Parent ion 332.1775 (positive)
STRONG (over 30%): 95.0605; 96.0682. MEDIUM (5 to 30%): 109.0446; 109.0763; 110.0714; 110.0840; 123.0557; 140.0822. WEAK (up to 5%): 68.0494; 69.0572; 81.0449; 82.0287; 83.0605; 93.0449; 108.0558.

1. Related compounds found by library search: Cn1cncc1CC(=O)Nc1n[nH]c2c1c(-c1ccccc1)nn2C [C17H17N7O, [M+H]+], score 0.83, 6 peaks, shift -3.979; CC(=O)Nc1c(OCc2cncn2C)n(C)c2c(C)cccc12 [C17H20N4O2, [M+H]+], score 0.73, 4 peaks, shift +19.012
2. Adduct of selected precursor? [M+H]+
3. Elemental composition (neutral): C18H22FN3O2
4. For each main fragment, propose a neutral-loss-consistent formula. 123.0557 C6H7N2O+, 96.0682 C5H8N2+, 95.0605 C5H7N2+
5. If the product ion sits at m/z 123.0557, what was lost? C12H16FNO
6. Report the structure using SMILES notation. Cc1ncn(C)c1C(=O)NCC1(c2ccc(F)cc2)CCOCC1
7. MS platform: Bruker timsTOF Pro 2
8. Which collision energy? 60 eV
9. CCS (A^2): 181.5
